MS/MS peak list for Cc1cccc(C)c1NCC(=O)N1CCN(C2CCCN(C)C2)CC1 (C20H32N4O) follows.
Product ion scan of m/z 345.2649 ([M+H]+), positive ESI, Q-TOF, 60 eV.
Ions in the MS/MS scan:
+++, over 30%: 98.097 [C6H12N+]. ++, 5 to 30%: 70.066 [C4H8N+] 134.097 [C9H12N+]. +, up to 5%: 79.054 [C6H7+] 96.081 [C6H10N+] 105.070 [C8H9+].
